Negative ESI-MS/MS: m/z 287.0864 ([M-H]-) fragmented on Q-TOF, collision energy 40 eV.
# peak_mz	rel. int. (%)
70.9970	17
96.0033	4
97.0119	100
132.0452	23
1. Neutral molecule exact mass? 288.0932
2. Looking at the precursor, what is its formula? C15H15N2O2S-
3. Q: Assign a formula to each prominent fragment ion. 132.0452 C8H6NO-; 97.0119 C5H5S-; 96.0033 C5H4S-
4. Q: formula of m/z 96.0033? C5H4S-
5. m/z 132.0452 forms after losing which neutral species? C7H9NOS
6. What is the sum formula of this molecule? C15H16N2O2S
7. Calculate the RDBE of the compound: 9
8. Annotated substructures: amide; benzene ring; thiophene
9. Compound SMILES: c1(C(=O)Nc2ccc(CC(=O)NC)cc2)sccc1C
